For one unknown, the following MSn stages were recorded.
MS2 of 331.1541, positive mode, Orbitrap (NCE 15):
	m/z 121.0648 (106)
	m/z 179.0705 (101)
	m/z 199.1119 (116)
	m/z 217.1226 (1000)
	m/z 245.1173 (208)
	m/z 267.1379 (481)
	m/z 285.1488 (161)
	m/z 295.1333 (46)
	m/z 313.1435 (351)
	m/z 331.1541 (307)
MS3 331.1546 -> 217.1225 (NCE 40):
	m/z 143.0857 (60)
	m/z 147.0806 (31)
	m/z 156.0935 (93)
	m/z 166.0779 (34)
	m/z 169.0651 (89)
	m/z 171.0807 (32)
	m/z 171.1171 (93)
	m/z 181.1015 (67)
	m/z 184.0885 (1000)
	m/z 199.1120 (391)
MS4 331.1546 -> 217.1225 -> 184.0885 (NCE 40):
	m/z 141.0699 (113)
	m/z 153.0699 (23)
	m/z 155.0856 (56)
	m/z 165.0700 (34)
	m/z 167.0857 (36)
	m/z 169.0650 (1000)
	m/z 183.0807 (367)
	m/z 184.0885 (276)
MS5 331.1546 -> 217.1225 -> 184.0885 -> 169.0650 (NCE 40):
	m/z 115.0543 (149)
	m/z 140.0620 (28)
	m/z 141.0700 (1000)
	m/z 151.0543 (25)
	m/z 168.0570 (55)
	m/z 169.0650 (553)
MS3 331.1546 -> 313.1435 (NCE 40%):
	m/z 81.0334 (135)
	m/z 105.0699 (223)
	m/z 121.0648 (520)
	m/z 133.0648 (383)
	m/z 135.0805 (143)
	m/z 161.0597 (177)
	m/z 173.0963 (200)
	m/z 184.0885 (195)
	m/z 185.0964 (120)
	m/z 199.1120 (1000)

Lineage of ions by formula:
C19H23O5+ -(C5H6O3)-> C14H17O2+ -(CH5O)-> C13H12O+ -(CH3)-> C12H9O+
C19H23O5+ -(H2O)-> C19H21O4+
Question: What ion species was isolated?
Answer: [M+H]+
Question: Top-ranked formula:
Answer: C19H22O5
Question: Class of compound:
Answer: Prenol lipids / Terpene lactones
Question: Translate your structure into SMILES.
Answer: CC1=CC(=O)CC2C1(O)CCC(C)C21CC(c2ccoc2)OC1=O
Question: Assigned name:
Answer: 5'-(furan-3-yl)-4a-hydroxy-4,7-dimethylspiro[5,6,7,8a-tetrahydro-1H-naphthalene-8,3'-oxolane]-2,2'-dione
